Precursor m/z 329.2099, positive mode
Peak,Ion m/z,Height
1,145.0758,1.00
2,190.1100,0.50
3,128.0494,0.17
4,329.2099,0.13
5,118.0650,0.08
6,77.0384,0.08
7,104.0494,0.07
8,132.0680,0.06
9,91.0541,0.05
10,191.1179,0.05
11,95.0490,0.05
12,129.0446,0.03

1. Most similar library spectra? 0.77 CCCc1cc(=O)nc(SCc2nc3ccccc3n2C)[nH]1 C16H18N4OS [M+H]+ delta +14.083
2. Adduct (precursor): [M]+
3. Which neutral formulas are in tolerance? C19H27N3O2 (+0.4 ppm), C12H27N9S (-1.7 ppm), C14H30F3N3S (-2.4 ppm); 11 CHNOPSFCl formulas within 5 ppm
4. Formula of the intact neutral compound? C19H27N3O2
5. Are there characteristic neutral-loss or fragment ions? 77.0384 = phenyl
6. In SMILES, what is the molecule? COCCn1cc(NC(=O)NC2CCCCC2C)c2ccccc21
7. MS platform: Orbitrap ID-X, MSn scans merged into one pseudo-MS2
8. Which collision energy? stepped or merged NCE 20/30/40/60
